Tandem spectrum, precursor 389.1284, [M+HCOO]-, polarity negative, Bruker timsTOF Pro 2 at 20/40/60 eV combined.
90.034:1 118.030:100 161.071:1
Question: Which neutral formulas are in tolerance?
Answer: C9H24N6O4S2 (+0.4 ppm), C17H20N4O2S (-1.5 ppm), C10H23ClFN6O2P (+2.7 ppm), C10H17FN10OS (+3.0 ppm), C11H22F2N4O4S (-8.1 ppm); 72 CHNOPSFCl formulas within 10 ppm
Question: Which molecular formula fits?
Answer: C17H20N4O2S
Question: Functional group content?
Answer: nitrile, urea, benzene ring, thiazole
Question: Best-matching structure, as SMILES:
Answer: N(CCOc1ccc(C#N)cc1)C(=O)NC(C)(C)c1ncc(C)s1
